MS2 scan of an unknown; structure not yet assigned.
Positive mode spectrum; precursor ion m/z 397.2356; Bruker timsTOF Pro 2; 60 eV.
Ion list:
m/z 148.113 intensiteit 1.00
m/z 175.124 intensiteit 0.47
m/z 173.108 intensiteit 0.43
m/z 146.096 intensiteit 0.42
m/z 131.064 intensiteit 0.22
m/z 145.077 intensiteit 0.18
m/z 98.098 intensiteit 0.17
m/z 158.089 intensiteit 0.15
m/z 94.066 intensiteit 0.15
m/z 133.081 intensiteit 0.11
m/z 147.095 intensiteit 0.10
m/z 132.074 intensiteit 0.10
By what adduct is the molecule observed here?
[M+H]+
Proposed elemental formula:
C21H28N6O2
Exam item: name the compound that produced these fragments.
3-{1-[2-(3-methylpiperidin-1-yl)pyridine-4-carbonyl]piperidin-3-yl}-1H-pyrazole-5-carboxamide
Tentative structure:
CC1CCCN(c2cc(C(=O)N3CCCC(c4cc(C(N)=O)[nH]n4)C3)ccn2)C1
